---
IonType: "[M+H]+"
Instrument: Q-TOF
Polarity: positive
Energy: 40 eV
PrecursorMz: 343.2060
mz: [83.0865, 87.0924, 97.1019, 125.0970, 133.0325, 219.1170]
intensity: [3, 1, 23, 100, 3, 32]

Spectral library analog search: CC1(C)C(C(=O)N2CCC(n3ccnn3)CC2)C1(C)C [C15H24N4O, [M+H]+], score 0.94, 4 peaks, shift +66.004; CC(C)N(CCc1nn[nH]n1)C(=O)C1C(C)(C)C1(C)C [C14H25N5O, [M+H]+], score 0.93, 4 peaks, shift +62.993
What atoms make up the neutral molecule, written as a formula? C17H30N2O3S
Anyone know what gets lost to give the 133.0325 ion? C12H22N2O
Which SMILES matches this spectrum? CC1(C)C(C(=O)N2CCN(C3CCS(=O)(=O)CC3)CC2)C1(C)C
